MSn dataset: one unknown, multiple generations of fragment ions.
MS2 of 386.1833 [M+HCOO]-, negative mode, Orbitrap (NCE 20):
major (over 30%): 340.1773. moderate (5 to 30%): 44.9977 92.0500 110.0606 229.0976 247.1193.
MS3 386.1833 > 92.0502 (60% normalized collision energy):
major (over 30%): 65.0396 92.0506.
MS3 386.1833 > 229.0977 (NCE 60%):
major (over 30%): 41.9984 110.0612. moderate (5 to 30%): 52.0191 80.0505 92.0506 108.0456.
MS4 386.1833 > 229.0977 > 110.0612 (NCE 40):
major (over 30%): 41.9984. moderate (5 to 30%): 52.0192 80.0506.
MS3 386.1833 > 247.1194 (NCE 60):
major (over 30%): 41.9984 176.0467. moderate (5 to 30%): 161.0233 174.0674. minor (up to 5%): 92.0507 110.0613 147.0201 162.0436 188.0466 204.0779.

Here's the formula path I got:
C19H24N5O4- -(C13H18N4O4)-> C6H6N-
C19H24N5O4- -(C6H11N3O2)-> C13H13N2O2- -(C7H5NO)-> C6H8NO-
C19H24N5O4- -(C7H9NO2)-> C12H15N4O2-
{"formula": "C18H23N5O2", "smiles": "CN(C(=O)C1CCCN(C(=O)Nc2ccccc2)C1)c1cnn(C)c1"}
